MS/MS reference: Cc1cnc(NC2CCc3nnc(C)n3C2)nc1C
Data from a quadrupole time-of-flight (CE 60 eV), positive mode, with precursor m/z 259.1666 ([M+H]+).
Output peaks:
tall, >30% at m/z 80.0502, 107.0610, 124.0874, 136.0875, 148.0875, 162.1029.
medium, 5-30% at m/z 78.0346, 94.0658, 110.0722, 134.0731, 147.0801, 161.0953.
